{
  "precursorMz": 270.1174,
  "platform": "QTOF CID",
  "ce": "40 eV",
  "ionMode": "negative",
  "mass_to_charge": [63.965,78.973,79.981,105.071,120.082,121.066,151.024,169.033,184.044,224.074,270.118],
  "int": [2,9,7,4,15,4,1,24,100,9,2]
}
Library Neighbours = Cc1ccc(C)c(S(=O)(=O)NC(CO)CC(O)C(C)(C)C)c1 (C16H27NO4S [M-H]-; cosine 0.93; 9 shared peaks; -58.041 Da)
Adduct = [M-H]-
Formula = C13H21NO3S
Smiles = C(CC)(CCO)NS(=O)(=O)c1cc(C)ccc1C
